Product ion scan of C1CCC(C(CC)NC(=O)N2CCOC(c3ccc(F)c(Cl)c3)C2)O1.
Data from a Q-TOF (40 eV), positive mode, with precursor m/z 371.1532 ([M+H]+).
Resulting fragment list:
{95.086, 12%} C7H11+;{113.097, 12%} C7H13O+;{157.022, 7%} C8H7ClF+;{171.027, 7%};
{172.033, 8%} C8H8ClFN+;{198.049, 21%} C10H10ClFN+;{216.060, 100%} C10H12ClFNO+;{242.039, 12%}
